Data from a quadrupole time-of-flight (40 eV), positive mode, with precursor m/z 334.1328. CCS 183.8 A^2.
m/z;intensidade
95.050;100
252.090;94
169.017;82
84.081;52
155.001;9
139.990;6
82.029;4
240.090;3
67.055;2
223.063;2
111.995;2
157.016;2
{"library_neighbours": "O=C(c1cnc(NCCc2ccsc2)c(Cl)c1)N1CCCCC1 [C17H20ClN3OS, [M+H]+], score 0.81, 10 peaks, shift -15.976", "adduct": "[M+H]+", "neutral_mass": "333.1244", "candidate_formulas": "C16H25Cl2NO2 (-2.1 ppm), C17H20ClN3O2 (+3.4 ppm), C13H26Cl2FNO3 (-5.6 ppm); 55 CHNOPSFCl formulas within 10 ppm", "formula": "C17H20ClN3O2", "fragments": "252.090 C12H15ClN3O+, 169.017 C7H6ClN2O+, 155.001 C6H4ClN2O+, 139.990 C6H3ClNO+, 95.050 C6H7O+, 84.081 C5H10N+, 82.029 C4H4NO+", "diagnostic_ions": "84.081 = tetrahydropyridinium (piperidine type)", "smiles": "Cc1ccoc1CNc1ncc(C(=O)N2CCCCC2)cc1Cl"}
